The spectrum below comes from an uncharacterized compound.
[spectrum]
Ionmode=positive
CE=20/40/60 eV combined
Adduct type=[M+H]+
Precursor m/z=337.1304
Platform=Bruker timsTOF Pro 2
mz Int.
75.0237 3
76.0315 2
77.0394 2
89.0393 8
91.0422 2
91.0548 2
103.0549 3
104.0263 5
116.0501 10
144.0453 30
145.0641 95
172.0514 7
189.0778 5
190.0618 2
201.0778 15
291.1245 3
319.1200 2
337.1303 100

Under [M+H]+, neutral M equals 337.1304 - 1.0073 = 336.1231 Da.
Note: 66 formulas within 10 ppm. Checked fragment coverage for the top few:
C11H16N10OS +0.6 ppm, 99%
C15H17FN4O4 -0.8 ppm, 100%
C9H18FN8O3P +2.3 ppm, 100%
C18H16N4O3 +2.6 ppm, 100%
C13H17ClN8O +5.2 ppm, 99%
Tied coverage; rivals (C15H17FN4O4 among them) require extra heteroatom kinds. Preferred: C18H16N4O3, +2.6 ppm, RDBE 13.
The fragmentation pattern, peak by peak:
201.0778 C10H9N4O+, loss of C8H8O2
189.0778 C9H9N4O+, loss of C9H8O2
172.0514 C9H6N3O+, loss of C9H11NO2
144.0453 C9H6NO+, loss of C9H11N3O2
116.0501 C8H6N+, loss of C10H11N3O3
89.0393 C7H5+, loss of C11H12N4O3
Identified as O=C(NCC(C(=O)O)c1ccccc1)c1ccc(-n2ccnn2)cc1 (molecular formula C18H16N4O3).
